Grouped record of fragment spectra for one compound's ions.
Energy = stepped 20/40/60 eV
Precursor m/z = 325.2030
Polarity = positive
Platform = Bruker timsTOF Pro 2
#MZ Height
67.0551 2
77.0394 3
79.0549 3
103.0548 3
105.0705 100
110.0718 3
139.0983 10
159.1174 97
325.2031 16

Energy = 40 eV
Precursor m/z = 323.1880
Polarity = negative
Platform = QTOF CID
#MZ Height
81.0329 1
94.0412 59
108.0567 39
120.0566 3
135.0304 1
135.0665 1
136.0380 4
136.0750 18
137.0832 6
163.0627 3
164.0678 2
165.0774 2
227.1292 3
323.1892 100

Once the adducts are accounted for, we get 324.1957 from 325.2030 as [M+H]+; 324.1953 from 323.1880 as [M-H]-.
Question: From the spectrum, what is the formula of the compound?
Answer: C19H24N4O
Question: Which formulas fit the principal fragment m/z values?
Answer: from the [M+H]+ precursor, 159.1174 C12H15+; 139.0983 C6H11N4+; 110.0718 C5H8N3+; 105.0705 C8H9+; 79.0549 C6H7+
Question: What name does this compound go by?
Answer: 3-{1-[1-(3-methylphenyl)cyclopentanecarbonyl]pyrrolidin-3-yl}-4H-1,2,4-triazole
Question: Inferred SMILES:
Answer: Cc1cccc(C2(C(=O)N3CCC(c4nnc[nH]4)C3)CCCC2)c1
